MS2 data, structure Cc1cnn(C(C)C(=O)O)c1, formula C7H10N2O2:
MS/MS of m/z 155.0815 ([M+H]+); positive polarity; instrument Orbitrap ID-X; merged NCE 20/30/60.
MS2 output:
strong, 30-100%: 109.076
medium, 5-30%: 42.034, 83.060, 155.081
weak, 0-5%: 54.034, 55.054, 56.049, 67.042, 68.049, 82.065, 95.024, 113.034
